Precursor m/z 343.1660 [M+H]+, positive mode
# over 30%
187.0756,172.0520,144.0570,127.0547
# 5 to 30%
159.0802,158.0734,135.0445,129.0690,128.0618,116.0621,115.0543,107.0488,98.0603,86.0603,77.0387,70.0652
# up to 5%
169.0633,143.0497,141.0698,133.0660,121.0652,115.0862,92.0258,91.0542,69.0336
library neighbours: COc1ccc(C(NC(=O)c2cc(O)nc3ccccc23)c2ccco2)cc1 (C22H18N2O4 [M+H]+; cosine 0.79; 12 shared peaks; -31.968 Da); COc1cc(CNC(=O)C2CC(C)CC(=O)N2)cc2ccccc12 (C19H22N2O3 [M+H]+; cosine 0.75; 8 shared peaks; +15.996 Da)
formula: C19H22N2O4
smiles: c1cc(-c2ccc(OC)cc2)oc1CCC(=O)N1CCC(C(N)=O)C1
instrument: Bruker timsTOF Pro 2
collision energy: 60 eV
ccs: 187.0
